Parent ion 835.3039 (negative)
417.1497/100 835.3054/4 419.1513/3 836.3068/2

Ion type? [2M-H]-
Formula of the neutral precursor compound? C21H26N2O5S
Rings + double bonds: 10
Instrument: Bruker timsTOF Pro 2
Which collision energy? 20 eV
CCS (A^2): 275.2
